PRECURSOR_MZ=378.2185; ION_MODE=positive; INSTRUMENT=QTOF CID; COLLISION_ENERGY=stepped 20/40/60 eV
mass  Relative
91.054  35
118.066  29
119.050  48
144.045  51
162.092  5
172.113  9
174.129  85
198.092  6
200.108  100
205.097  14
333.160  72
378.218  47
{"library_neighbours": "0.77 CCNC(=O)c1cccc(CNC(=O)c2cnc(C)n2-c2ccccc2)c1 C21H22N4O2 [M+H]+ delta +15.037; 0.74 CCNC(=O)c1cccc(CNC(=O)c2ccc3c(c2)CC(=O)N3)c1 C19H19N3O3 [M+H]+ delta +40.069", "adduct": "[M+H]+", "candidate_formulas": "C21H32NO3P (-2.0 ppm), C23H27N3O2 (+2.4 ppm), C15H28F5N3O2 (+2.8 ppm); 43 CHNOPSFCl formulas within 10 ppm", "formula": "C23H27N3O2", "rdbe": "12", "groups": "amide, benzene ring, indole", "smiles": "CCNC(=O)c1cccc(CNC(=O)c2cn(CC(C)C)c3ccccc23)c1"}
